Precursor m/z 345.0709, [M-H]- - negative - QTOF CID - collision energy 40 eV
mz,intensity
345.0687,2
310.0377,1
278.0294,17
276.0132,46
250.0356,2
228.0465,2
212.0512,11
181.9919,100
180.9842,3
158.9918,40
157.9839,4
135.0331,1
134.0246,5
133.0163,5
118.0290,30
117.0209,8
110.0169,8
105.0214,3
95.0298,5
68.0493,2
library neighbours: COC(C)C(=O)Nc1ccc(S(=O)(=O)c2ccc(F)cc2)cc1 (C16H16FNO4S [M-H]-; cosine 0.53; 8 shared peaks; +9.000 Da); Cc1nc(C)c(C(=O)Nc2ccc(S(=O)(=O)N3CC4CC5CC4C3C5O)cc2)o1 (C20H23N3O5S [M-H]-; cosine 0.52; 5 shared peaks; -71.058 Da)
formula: C17H15FN2O3S
smiles: CC(C)(C#N)C(=O)Nc1ccc(S(=O)(=O)c2ccc(F)cc2)cc1
